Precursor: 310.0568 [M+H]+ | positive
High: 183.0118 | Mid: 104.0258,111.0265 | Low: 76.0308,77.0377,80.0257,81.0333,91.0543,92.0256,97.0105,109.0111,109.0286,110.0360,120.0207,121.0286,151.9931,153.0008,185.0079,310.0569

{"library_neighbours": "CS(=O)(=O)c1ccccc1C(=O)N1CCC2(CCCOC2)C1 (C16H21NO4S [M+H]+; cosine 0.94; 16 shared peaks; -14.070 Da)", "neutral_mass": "309.0493", "formula": "C14H15NO3S2", "precursor_ion": "C14H16NO3S2+", "fragments": "183.0118 C8H7O3S+, 111.0265 C6H7S+, 104.0258 C7H4O+", "smiles": "CS(=O)(=O)c1ccccc1C(=O)NCCc1cccs1", "instrument": "Bruker timsTOF Pro 2", "collision_energy": "stepped 20/40/60 eV", "ccs": "163.7"}
